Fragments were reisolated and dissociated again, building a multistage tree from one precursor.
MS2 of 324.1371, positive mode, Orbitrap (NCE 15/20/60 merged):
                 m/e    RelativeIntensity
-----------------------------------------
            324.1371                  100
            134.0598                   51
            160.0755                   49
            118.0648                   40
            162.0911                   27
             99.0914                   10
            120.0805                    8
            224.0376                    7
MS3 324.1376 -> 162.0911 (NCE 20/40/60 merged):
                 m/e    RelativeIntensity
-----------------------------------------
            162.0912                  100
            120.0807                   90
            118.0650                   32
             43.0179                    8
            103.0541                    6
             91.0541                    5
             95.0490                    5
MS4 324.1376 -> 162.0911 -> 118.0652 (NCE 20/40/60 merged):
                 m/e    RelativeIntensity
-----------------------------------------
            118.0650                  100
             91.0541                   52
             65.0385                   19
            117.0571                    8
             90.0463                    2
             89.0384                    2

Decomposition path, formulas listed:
C15H22N3O3S+ -(C5H10N2O2S)-> C10H12NO+ -(C2H4O)-> C8H8N+
Question: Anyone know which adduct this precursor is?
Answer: [M+H]+
Question: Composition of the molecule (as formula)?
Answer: C15H21N3O3S
Question: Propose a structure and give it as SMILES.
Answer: C1CNCCCN1S(=O)(=O)c1ccc2c(c1)CCN2C(C)=O
